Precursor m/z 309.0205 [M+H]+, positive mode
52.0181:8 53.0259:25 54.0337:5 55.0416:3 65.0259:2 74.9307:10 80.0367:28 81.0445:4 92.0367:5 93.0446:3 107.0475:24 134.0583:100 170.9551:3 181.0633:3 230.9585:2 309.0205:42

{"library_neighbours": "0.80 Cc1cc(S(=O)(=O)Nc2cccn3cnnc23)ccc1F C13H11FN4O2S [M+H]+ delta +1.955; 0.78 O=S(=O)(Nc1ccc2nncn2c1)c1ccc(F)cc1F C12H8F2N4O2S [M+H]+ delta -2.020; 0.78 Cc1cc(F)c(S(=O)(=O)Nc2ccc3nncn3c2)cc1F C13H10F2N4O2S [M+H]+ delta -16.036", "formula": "C12H9ClN4O2S", "precursor_ion": "C12H10ClN4O2S+", "smiles": "O=S(=O)(Nc1cccn2ncnc12)c1ccccc1Cl", "instrument": "Orbitrap ID-X, MSn scans merged into one pseudo-MS2", "collision_energy": "stepped or merged NCE 20/30/40/60"}
